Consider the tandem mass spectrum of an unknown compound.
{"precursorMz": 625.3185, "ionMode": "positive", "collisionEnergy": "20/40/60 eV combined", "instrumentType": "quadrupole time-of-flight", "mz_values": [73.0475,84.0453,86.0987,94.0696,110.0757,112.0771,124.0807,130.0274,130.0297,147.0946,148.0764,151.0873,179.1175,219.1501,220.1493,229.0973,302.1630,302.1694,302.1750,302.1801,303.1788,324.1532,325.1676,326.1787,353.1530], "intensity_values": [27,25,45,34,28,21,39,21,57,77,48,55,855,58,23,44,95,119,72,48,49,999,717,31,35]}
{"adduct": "[2M+Na]+", "neutral_mass": "301.1651", "precursor_ion": "C28H38N14NaO2+", "fragments": "324.1532 C14H19N7NaO+, 179.1175 C10H15N2O+, 151.0873 C8H11N2O+, 148.0764 C9H10NO+", "formula": "C14H19N7O", "rdbe": "9", "groups": "amide; piperidine", "smiles": "O=C(NCC1CC1)C1CCCN(c2ccc3nnnn3n2)C1"}
